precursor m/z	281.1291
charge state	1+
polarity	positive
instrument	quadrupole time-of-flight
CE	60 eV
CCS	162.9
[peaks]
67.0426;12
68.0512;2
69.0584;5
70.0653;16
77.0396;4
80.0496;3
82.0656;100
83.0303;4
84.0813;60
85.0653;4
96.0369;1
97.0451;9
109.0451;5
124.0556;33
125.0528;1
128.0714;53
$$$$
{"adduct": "[M+H]+", "fragments": "128.0714 C6H10NO2+, 124.0556 C7H7FN+, 84.0813 C5H10N+, 82.0656 C5H8N+, 70.0653 C4H8N+", "diagnostic_ions": "109.0451 = fluorobenzyl; 70.0653 = pyrrolinium (proline/pyrrolidine immonium)", "formula": "C14H17FN2O3", "smiles": "COC(=O)N1CCCC1C(=O)Nc1ccc(F)cc1C", "name": "methyl 2-[(4-fluoro-2-methylphenyl)carbamoyl]pyrrolidine-1-carboxylate"}
